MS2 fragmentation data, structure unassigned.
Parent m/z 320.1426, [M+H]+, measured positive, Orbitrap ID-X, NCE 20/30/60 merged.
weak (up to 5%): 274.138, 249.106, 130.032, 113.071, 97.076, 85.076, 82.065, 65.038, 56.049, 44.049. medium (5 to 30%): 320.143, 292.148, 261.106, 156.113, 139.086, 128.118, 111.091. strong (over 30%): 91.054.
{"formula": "C16H21N3O2S", "groups": "amide; lactam; tertiary amine; thioether; benzene ring; piperazine", "smiles": "O=C1CN(C2CN(C(=O)CSCc3ccccc3)C2)CCN1"}
